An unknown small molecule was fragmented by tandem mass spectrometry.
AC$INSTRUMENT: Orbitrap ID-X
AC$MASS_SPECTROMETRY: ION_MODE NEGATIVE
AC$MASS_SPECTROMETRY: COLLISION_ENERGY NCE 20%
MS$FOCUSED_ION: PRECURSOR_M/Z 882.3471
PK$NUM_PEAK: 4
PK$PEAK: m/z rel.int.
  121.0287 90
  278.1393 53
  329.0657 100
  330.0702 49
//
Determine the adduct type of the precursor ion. [M+Cl]-. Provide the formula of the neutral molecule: C46H57NO14. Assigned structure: CCCCCC(=O)NC(c1ccccc1)C(O)C(=O)OC1CC2(O)C(OC(=O)c3ccccc3)C3C4(OC(C)=O)COC4CC(O)C3(C)C(=O)C(OC(C)=O)C(=C1C)C2(C)C. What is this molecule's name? Taxol C.
